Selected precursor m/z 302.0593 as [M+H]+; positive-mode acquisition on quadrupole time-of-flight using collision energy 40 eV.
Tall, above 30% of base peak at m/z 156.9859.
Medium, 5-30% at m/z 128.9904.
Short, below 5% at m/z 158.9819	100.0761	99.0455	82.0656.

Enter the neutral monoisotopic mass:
301.0517
State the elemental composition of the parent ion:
C13H14ClFNO4+
Suggest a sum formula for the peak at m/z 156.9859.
C7H3ClFO+
Give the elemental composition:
C13H13ClFNO4
What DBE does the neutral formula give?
7
Which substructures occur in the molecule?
carboxylic acid, amide, benzene ring, aryl fluoride, aryl chloride
Report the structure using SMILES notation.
O=C(NC1(C(=O)O)CCOCC1)c1cc(Cl)ccc1F
